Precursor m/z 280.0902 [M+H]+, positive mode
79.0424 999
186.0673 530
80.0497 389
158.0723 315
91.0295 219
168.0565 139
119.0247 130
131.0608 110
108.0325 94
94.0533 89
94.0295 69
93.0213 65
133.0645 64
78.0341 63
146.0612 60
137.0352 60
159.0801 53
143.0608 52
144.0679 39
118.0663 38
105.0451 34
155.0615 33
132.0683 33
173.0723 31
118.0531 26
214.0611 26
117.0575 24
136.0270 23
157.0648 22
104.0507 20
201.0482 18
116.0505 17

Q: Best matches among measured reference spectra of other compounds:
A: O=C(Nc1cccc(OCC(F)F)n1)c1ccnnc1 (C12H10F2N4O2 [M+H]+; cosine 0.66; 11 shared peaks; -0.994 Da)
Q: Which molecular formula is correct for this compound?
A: C13H11F2N3O2
Q: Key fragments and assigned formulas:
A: 93.0213 C5H3NO+, 91.0295 C5H3N2+, 80.0497 C5H6N+
Q: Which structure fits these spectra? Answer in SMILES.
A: O=C(Nc1cccc(OCC(F)F)n1)c1ccncc1
Q: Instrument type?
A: Bruker timsTOF Pro 2
Q: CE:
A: 60 eV
